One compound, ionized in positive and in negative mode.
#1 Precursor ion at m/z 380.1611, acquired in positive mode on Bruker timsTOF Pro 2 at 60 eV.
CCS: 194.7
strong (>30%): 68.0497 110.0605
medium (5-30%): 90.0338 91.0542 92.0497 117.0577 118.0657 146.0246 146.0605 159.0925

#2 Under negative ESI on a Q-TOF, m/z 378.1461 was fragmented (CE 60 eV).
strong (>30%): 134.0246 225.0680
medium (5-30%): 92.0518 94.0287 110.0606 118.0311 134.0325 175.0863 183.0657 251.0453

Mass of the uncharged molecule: 379.1538 from 380.1611 as [M+H]+; 379.1534 from 378.1461 as [M-H]-.
FORMULA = C21H21N3O4
FRAGMENTS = from the [M+H]+ precursor, 118.0657 C8H8N+, 110.0605 C6H8NO+, 92.0497 C6H6N+, 90.0338 C6H4N+, 68.0497 C4H6N+
SMILES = COc1cccc(NC(=O)c2cccc(NC(=O)Cc3c(C)noc3C)c2)c1
